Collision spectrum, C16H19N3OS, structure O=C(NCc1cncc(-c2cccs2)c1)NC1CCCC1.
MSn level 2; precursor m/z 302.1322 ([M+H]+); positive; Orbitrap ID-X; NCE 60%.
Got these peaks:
abundant [>30%]: [217.0433]
less abundant [5-30%]: [56.0130	62.0183	174.0374	175.0453]
low abundance [<5%]: [147.0263	162.0373	191.0639]
